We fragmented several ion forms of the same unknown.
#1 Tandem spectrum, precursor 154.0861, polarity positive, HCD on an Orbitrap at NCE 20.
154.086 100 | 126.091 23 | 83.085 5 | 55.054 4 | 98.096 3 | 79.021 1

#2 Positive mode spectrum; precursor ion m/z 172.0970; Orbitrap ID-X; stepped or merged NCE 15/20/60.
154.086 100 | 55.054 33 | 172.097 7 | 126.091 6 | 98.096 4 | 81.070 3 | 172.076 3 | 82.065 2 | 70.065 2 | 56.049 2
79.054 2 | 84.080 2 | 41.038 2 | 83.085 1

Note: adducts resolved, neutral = 171.0894 from 154.0861 as [M+H-H2O]+; 171.0897 from 172.0970 as [M+H]+.
Formula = C8H13NO3
Fragments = from the [M+H]+ precursor, 154.086 C8H12NO2+; 126.091 C7H12NO+; 98.096 C6H12N+; 81.070 C6H9+; 55.054 C4H7+
Name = 2-(2-oxoazepan-3-yl)acetic acid
Smiles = O=C(O)CC1CCCCNC1=O
